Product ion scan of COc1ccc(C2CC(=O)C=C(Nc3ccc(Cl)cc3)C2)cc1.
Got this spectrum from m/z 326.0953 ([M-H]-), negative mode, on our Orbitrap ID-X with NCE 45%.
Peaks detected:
- 57.0340;2%
- 119.0496;3%
- 126.0109;9%
- 132.0573;2%
- 150.0108;2%
- 164.0264;8%
- 166.0418;3%
- 175.0755;3%
- 185.0598;6%
- 204.0211;8%
- 205.0291;2%
- 218.0367;4%
- 247.0995;2%
- 268.0524;6%
- 275.0941;6%
- 282.0680;92%
- 284.0838;6%
- 310.0631;100%
- 311.0710;23%
- 326.0943;69%
